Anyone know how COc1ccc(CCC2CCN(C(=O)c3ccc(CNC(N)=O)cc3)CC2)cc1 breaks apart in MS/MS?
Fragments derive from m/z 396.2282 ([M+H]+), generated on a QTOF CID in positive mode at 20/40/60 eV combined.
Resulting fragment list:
strong (>30%): 396.230 [C23H30N3O3+] 91.055 [C7H7+]
medium (5-30%): 160.040 [C9H6NO2+] 379.202 [C23H27N2O3+] 121.065 [C8H9O+] 336.197 [C22H26NO2+] 308.202 [C21H26NO+] 177.066 [C9H9N2O2+] 105.070 [C8H9+] 119.050 [C8H7O+] 218.154 [C14H20NO+]
weak (<5%): 132.045 [C8H6NO+] 89.039 [C7H5+] 133.065 [C9H9O+] 105.034 [C7H5O+] 324.197 [C21H26NO2+]
Ion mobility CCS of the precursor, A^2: 208.8
